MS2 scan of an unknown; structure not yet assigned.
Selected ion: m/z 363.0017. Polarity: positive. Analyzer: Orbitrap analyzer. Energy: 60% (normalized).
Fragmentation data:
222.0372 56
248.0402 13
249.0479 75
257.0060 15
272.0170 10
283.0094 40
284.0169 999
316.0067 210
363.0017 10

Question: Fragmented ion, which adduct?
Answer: [M+H]+
Question: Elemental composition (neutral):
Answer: C16H11ClN2O2S2
Question: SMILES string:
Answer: CS(=O)(=O)c1ccc2c(c1)sc1nc(-c3ccc(Cl)cc3)cn12
Question: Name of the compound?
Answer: 2-(4-chlorophenyl)imidazo[2,1-b][1,3]benzothiazol-7-yl methyl sulfone
